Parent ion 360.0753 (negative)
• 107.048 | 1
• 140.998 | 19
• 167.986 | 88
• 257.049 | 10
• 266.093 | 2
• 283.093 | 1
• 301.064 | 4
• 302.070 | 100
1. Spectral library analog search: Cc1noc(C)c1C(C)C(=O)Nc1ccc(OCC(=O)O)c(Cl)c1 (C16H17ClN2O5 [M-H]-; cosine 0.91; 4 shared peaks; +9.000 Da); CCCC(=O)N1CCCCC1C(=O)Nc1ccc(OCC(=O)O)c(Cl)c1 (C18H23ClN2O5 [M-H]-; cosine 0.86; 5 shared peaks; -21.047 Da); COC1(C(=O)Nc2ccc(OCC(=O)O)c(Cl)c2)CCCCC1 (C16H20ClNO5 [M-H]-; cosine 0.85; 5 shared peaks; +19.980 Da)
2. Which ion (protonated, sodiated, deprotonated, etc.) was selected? [M-H]-
3. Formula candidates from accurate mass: C17H16ClN3O4 (-1.0 ppm), C16H16FN5S2 (-1.5 ppm), C20H15ClF3N (-5.4 ppm), C9H14F3N5O7 (-5.4 ppm); 114 CHNOPSFCl formulas within 10 ppm
4. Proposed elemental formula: C17H16ClN3O4
5. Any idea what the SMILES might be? O=C(O)COc1ccc(NC(=O)C2CCc3ncncc3C2)cc1Cl
6. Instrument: Bruker timsTOF Pro 2
7. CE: 40 eV
8. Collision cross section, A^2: 198.1
